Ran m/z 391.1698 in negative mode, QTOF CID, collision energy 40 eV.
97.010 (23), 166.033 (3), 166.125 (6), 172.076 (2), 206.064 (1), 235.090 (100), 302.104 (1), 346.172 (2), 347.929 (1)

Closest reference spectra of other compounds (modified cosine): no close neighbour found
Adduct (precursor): [M+HCOO]-
Which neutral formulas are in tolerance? C19H26N2O2S (+0.3 ppm), C17H20F2N6 (-0.4 ppm), C24H23FO (-4.9 ppm), C12H26F3N4O2P (-8.5 ppm); 55 CHNOPSFCl formulas within 10 ppm
Formula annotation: C19H26N2O2S
Major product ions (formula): 235.090 C12H15N2OS-; 166.125 C10H16NO-; 97.010 C5H5S-
Translate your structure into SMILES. Cc1cc(C(=O)NC2CC3CN(C(=O)CC4CC4(C)C)CC32)cs1
